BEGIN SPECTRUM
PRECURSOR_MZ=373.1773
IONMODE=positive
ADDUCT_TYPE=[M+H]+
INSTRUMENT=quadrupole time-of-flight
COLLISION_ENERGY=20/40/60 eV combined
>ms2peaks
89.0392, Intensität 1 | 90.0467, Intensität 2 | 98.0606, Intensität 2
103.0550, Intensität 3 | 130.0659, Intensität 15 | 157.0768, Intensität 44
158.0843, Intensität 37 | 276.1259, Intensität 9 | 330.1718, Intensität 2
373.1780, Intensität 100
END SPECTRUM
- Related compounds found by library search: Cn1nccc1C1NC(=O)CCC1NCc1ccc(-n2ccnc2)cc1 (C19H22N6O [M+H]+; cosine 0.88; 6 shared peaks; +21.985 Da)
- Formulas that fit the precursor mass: C21H20N6O (+0.4 ppm), C15H22F2N6O3 (-5.7 ppm), C20H27F3OS (-9.3 ppm); 80 CHNOPSFCl formulas within 10 ppm
- Give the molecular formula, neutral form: C21H20N6O
- Fragment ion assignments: 158.0843 C10H10N2+, 157.0768 C10H9N2+
- What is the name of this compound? 6-ethyl-2-[6-({[4-(1H-imidazol-1-yl)phenyl]methyl}amino)pyridin-3-yl]-3,4-dihydropyrimidin-4-one
- Structure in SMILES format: CCc1cc(=O)[nH]c(-c2ccc(NCc3ccc(-n4ccnc4)cc3)nc2)n1
